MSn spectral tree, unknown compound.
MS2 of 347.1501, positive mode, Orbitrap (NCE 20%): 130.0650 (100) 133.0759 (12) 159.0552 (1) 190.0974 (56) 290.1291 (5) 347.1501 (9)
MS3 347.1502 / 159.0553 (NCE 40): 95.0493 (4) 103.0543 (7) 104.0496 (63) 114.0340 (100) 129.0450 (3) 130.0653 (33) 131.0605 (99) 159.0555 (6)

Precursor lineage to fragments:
C20H19N4O2+, minus C11H12N2O gives C9H7N2O+
adduct: [M+H]+
formula: C20H18N4O2
smiles: C(=O)(NC)c1cc2cc(NC(=O)Cc3c[nH]c4ccccc34)ccc2[nH]1
